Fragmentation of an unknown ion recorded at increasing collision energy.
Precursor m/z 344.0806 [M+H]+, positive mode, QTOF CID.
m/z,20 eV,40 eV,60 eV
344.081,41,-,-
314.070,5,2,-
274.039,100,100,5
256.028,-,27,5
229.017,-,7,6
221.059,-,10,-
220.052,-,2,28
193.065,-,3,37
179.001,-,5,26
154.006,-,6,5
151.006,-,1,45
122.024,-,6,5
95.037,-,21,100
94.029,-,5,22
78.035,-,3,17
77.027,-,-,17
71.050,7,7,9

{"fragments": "274.039 C13H9ClN3O2+; 256.028 C13H7ClN3O+; 179.001 C8H4ClN2O+; 151.006 C7H4ClN2+; 94.029 C5H4NO+; 78.035 C5H4N+; 77.027 C5H3N+", "formula": "C17H14ClN3O3", "smiles": "N#Cc1ccc(NC(=O)c2ccnc(OC3CCOC3)c2)cc1Cl", "name": "N-(3-chloro-4-cyanophenyl)-2-(oxolan-3-yloxy)pyridine-4-carboxamide"}
